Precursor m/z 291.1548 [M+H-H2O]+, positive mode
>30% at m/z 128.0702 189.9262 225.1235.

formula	C12H24N2O7
fragments	225.1235 C11H17N2O3+, 128.0702 C6H10NO2+
np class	Carbohydrates > Aminosugars and aminoglycosides > Aminosugars
name	fructosyl-lysine
smiles	NC(CCCCNCC(=O)C(O)C(O)C(O)CO)C(=O)O
instrument	Orbitrap ID-X
collision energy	NCE 20
